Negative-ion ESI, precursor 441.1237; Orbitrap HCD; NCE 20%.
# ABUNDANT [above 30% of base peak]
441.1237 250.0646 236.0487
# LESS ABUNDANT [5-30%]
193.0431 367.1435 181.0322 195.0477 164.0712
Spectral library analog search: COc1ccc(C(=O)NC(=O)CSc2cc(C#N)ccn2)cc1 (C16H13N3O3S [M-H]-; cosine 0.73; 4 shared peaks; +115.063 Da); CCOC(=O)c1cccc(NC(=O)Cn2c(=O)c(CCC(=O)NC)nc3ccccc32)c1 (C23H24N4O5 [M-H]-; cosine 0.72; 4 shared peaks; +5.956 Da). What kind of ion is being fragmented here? [M-H]-. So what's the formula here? C21H22N4O5S. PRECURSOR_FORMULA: C21H21N4O5S-. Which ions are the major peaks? 250.0646 C11H12N3O2S-; 164.0712 C9H10NO2-. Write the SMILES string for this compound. O(CC)C(=O)c1ccc(NC(=O)CSc2c(C)cnc3c2c(=O)n(C)c(=O)n3C)cc1.
